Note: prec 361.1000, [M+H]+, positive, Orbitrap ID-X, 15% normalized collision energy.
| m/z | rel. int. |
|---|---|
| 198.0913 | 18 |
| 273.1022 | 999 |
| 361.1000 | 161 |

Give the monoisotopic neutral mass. 360.0932
Possible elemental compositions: C21H16N2O2S (-1.5 ppm), C15H27Cl2FS2 (+3.3 ppm), C14H18F5O3P (+3.8 ppm); 61 CHNOPSFCl formulas within 5 ppm
Best-fit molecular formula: C21H16N2O2S
Interpreted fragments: 273.1022 C18H13N2O+
What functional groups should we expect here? lactam, thioether, benzene ring
Structure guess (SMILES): CC1SC2(C(=O)Nc3ccccc32)N(c2ccc3ccccc3c2)C1=O
